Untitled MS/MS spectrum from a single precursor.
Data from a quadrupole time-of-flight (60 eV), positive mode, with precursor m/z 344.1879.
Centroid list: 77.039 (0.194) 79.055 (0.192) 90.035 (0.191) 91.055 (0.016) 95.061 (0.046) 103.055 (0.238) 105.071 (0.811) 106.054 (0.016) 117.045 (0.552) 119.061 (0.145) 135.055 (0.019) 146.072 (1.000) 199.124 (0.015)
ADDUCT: [M+H]+
FORMULA: C21H21N5
SMILES: Cc1cc(C#N)cc(N2CCc3c(ncn3CCc3ccccc3)C2)n1
NAME: 2-methyl-6-[1-(2-phenylethyl)-1H,4H,5H,6H,7H-imidazo[4,5-c]pyridin-5-yl]pyridine-4-carbonitrile
